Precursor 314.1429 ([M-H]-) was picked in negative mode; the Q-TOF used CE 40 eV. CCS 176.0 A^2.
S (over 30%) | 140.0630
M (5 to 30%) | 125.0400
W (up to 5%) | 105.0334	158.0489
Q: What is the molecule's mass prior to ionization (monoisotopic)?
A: 315.1495
Q: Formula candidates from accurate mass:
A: C18H22ClN3 (-0.2 ppm), C16H18FN5O (+2.0 ppm), C15H22FNO5 (+6.3 ppm), C11H27ClN3O3P (+7.4 ppm), C13H28ClFNO2P (-9.0 ppm); 34 CHNOPSFCl formulas within 10 ppm
Q: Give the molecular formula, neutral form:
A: C16H18FN5O
Q: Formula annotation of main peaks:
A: 140.0630 C6H7FN3-
Q: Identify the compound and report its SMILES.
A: CCc1ncnc(NC2CC(=O)N(C)C2c2cccnc2)c1F
